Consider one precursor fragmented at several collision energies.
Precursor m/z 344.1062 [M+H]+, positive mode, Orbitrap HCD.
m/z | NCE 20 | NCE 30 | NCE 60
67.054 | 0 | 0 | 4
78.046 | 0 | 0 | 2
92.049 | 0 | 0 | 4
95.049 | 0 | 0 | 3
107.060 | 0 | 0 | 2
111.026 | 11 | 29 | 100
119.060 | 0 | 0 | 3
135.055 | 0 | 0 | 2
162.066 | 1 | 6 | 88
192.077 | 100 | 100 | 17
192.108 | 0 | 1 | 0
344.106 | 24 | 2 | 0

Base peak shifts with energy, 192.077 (C9H10N3O2+) first, then 111.026 (C6H7S+) at the top of the ramp.
- Which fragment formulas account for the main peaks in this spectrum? 192.077 C9H10N3O2+, 162.066 C8H8N3O+, 111.026 C6H7S+
- What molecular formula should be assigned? C17H17N3O3S
- What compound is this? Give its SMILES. Cc1ccc(CCc2nc(-c3cc4c([nH]c3=O)CCOC4)no2)s1
